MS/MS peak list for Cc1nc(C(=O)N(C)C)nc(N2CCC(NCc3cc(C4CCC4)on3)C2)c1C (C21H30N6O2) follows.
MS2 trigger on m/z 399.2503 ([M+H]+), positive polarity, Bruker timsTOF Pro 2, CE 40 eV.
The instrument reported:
276.1822 ... 100% [C14H22N5O+]
247.1560 ... 46% [C13H19N4O+]
371.2202 ... 44% [C19H27N6O2+]
175.0984 ... 42% [C9H11N4+]
399.2515 ... 29% [C21H31N6O2+]
219.1250 ... 28% [C11H15N4O+]
195.1249 ... 25% [C9H15N4O+]
270.1359 ... 24% [C14H16N5O+]
207.1249 ... 24% [C10H15N4O+]
174.1032 ... 20% [C10H12N3+]
298.1674 ... 17% [C16H20N5O+]
203.1298 ... 10% [C11H15N4+]
177.1035 ... 8% [C10H13N2O+]
122.0728 ... 7% [C6H8N3+]
176.1059 ... 6% [C11H14NO+]
235.1462 ... 5%
174.0668 ... 4% [C9H8N3O+]
162.0924 ... 4% [C10H12NO+]
343.1886 ... 4% [C17H23N6O2+]
205.1359 ... 3% [C12H17N2O+]
Collision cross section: 198.1
